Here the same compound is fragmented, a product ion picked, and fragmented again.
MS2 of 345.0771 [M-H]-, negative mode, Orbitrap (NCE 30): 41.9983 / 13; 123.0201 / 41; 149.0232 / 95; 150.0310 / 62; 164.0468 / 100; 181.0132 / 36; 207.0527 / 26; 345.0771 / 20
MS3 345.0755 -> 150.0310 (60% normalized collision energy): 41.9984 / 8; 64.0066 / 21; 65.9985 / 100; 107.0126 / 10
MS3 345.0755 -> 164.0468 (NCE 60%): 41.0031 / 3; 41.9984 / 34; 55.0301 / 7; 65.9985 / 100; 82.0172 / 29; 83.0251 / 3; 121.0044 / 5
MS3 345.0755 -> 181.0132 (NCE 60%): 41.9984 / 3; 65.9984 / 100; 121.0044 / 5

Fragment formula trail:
C16H14ClN4O3- -(C10H10ClNO)-> C6H4N3O2-
C16H14ClN4O3- -(C9H8ClNO)-> C7H6N3O2-
Give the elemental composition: C16H15ClN4O3. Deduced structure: Cc1noc2ncn(CC(=O)NCCc3ccccc3Cl)c(=O)c12. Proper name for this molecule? N-[2-(2-CHLOROPHENYL)ETHYL]-2-{3-METHYL-4-OXO-4H,5H-[1,2]OXAZOLO[5,4-D]PYRIMIDIN-5-YL}ACETAMIDE.
